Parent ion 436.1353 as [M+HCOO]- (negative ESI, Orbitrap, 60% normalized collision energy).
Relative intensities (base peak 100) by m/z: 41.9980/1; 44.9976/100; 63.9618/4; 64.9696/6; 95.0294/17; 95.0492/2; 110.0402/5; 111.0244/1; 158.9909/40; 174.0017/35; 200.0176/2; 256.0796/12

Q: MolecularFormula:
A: C19H22FN3O3S
Q: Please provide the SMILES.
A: O=C(CC1CCCCN1S(=O)(=O)c1ccc(F)cc1)NCc1cccnc1
